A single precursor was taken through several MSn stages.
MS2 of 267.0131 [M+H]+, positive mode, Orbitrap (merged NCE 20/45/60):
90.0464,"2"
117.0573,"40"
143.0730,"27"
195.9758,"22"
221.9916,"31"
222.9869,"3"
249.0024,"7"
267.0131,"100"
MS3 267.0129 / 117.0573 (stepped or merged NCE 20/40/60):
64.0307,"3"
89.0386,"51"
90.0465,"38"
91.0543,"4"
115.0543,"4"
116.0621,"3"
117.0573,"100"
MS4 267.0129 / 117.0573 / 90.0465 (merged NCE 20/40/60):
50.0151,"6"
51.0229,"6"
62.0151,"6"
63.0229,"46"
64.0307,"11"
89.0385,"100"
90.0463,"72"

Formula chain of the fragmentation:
C11H12BrN2O+, minus C3H5BrNO gives C8H7N+, minus CHN gives C7H6+
Formula	C11H11BrN2O
Smiles	CC1=NC(C)C(=O)Nc2cc(Br)ccc21
